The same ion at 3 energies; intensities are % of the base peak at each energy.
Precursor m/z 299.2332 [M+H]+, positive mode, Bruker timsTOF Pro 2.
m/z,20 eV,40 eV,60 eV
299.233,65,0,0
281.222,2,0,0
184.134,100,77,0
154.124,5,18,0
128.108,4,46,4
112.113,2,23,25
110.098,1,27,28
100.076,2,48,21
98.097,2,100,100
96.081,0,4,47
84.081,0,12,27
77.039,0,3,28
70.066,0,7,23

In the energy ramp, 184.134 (C10H18NO2+) starts as the base peak and 98.097 (C6H12N+) ends as it.
1. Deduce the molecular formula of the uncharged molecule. C16H30N2O3
2. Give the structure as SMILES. CCOC1CC(NCC2(CO)COCC3(CCC3)N2C)C1
